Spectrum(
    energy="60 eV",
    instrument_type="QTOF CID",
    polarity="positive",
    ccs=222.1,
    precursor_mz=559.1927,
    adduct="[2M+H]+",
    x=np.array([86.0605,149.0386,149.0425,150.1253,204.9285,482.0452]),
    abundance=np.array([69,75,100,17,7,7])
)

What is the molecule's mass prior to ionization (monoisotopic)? 279.0929. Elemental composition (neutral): C14H17NO3S. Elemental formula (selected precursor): C28H35N2O6S2+. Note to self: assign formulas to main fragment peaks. 149.0425 C9H9S+, 86.0605 C4H8NO+. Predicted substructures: carboxylic acid; amide; thioether; benzene ring. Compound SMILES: CC(CNC(=O)C1SCCc2ccccc21)C(=O)O. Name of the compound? 3-[(3,4-dihydro-1H-2-benzothiopyran-1-yl)formamido]-2-methylpropanoic acid.
